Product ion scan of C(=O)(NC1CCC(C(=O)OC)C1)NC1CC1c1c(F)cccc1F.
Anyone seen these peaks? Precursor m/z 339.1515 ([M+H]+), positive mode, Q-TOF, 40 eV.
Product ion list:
67.055 203 C5H7+
95.050 177 C6H7O+
112.076 905 C6H10NO+
127.036 468 C7H5F2+
133.046 118
144.102 156 C7H14NO2+
153.052 377 C9H7F2+
170.078 999 C9H10F2N+
Collision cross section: 177.5
